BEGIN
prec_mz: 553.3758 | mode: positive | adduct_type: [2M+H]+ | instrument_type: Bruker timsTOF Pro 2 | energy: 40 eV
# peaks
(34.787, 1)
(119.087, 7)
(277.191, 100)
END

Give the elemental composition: C16H24N2O2
Q: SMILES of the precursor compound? CCc1ccccc1CNC(=O)NC1CCC(O)CC1
